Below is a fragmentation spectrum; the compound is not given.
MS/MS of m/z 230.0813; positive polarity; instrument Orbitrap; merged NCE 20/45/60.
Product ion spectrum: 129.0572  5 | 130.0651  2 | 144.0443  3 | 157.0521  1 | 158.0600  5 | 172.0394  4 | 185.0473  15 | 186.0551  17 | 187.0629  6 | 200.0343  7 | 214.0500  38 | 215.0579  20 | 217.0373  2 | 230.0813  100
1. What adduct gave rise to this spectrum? [M+H]+
2. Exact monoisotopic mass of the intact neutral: 229.0739
3. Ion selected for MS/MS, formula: C13H12NO3+
4. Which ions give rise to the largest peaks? 215.0579 C12H9NO3+, 214.0500 C12H8NO3+, 200.0343 C11H6NO3+, 186.0551 C11H8NO2+, 185.0473 C11H7NO2+
5. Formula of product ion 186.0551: C11H8NO2+
6. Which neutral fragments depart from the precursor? CH3 (a methyl radical) to 215.0579
7. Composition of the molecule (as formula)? C13H11NO3
8. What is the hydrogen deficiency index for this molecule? 9
9. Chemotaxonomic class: Organoheterocyclic compounds > Quinolines and derivatives > Furanoquinolines
10. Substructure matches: methoxy; benzene ring; pyridine; furan
11. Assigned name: Pteleine
12. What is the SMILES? COc1ccc2nc3occc3c(OC)c2c1
13. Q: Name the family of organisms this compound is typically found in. Rutaceae
